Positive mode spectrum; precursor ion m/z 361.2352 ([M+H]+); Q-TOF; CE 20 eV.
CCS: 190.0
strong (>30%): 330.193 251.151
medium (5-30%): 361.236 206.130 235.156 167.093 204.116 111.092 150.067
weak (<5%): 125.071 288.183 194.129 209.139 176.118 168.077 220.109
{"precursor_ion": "C18H29N6O2+", "fragments": "330.193 C17H24N5O2+, 251.151 C12H19N4O2+, 235.156 C12H19N4O+, 206.130 C11H16N3O+, 167.093 C7H11N4O+, 150.067 C7H8N3O+, 125.071 C6H9N2O+, 111.092 C6H11N2+", "formula": "C18H28N6O2", "rdbe": "8", "smiles": "Cc1nn(C)c(C)c1C1C(NCc2noc(C(C)(C)C)n2)CC(=O)N1C"}
